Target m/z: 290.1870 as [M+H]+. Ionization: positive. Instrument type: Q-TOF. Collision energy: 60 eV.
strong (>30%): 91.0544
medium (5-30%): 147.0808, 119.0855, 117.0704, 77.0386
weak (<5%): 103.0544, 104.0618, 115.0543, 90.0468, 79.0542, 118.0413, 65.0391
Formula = C16H23N3O2
Groups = amide, urea, benzene ring
Smiles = CCCc1ccc(C(=O)N2CCCN(C(N)=O)CC2)cc1
Name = 4-(4-propylbenzoyl)-1,4-diazepane-1-carboxamide
